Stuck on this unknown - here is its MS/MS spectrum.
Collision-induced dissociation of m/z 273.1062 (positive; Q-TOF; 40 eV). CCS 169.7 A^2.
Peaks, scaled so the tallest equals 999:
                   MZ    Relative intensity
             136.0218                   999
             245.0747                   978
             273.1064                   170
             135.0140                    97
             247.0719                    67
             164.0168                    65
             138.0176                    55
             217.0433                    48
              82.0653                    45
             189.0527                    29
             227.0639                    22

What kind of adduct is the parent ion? [M+H]+. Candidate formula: C15H16N2OS. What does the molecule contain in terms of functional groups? amide, pyridine, pyrrolidine, thiophene. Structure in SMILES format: c12ccncc1sc(C(=O)N1CCC3(CCC3)C1)c2.
